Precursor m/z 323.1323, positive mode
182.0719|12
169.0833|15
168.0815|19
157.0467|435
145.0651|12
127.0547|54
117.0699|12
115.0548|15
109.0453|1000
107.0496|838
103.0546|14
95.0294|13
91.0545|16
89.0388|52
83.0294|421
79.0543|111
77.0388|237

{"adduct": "[M+H]+", "formula": "C15H16F2N4O2", "diagnostic_ions": "77.0388 = phenyl", "smiles": "c1c(CN(C)c2ccc(C(=O)NC)nn2)cccc1OC(F)F", "instrument": "Bruker timsTOF Pro 2", "collision_energy": "60 eV", "ccs": "172.3"}
